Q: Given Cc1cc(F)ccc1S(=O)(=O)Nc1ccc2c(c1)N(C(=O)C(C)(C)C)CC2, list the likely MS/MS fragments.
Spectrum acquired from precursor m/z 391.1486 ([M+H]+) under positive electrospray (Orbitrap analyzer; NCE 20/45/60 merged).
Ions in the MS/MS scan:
major [>30%]: 57.0698 [C4H9+] 391.1483 [C20H24FN2O3S+]
moderate [5-30%]: 106.0652 [C7H8N+] 133.0760 [C8H9N2+] 134.0839 [C8H10N2+] 217.1334 [C13H17N2O+] 307.0912 [C15H16FN2O2S+]
